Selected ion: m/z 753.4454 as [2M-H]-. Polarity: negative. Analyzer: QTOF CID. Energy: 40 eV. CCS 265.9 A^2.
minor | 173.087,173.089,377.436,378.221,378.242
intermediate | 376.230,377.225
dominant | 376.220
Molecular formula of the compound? C21H29F2N3O. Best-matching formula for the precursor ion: C42H57F4N6O2-. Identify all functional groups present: amide; benzene ring; pyrazole. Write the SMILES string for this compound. CC(C)Cn1cc(C(F)F)c(C(=O)Nc2c(C(C)C)cccc2C(C)C)n1.
